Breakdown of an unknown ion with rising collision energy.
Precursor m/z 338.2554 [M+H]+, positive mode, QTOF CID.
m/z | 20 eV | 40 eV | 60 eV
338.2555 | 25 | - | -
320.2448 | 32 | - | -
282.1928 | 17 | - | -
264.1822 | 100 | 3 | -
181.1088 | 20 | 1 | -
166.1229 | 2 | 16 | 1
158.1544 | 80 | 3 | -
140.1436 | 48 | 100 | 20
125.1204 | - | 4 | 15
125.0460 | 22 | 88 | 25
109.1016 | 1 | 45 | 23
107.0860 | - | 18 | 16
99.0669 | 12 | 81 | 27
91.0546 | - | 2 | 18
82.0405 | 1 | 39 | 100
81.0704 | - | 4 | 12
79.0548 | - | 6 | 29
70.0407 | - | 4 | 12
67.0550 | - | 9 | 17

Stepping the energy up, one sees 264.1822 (C13H22N5O+) lose its lead to 82.0405 (C3H4N3+).
Question: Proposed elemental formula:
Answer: C17H31N5O2
Question: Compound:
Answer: 3-[(1-tert-butyl-1H-1,2,4-triazol-5-yl)methyl]-1-[(1-hydroxycycloheptyl)methyl]-1-methylurea
Question: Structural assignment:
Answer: c1nc(CNC(=O)N(C)CC2(O)CCCCCC2)n(C(C)(C)C)n1
